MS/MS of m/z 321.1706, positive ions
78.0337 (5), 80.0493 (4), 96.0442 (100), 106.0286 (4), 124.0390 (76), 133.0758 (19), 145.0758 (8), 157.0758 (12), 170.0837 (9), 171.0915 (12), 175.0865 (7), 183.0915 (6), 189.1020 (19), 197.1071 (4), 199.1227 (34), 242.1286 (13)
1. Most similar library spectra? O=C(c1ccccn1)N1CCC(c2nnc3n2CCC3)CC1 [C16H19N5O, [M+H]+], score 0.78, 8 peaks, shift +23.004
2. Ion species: [M+H]+
3. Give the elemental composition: C19H20N4O
4. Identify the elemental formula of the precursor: C19H21N4O+
5. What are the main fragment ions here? 242.1286 C14H16N3O+; 199.1227 C13H15N2+; 189.1020 C11H13N2O+; 133.0758 C8H9N2+; 96.0442 C5H6NO+
6. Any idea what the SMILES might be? Cn1c(C2CCCCN2C(=O)c2ccccn2)nc2ccccc21
7. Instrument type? Orbitrap ID-X
8. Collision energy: NCE 60%
